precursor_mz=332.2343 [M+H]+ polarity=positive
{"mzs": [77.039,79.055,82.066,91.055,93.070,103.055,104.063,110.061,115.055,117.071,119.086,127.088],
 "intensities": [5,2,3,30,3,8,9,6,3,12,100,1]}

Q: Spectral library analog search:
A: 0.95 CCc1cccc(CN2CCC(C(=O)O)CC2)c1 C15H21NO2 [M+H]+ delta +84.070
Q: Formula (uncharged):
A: C19H29N3O2
Q: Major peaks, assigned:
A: 119.086 C9H11+, 117.071 C9H9+, 104.063 C8H8+, 103.055 C8H7+, 91.055 C7H7+
Q: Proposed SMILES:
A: c1(C)c(C)cccc1CNC1CC(=O)N(CCN2CCOCC2)C1
Q: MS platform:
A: Bruker timsTOF Pro 2
Q: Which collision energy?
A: 60 eV
Q: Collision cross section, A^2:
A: 179.5
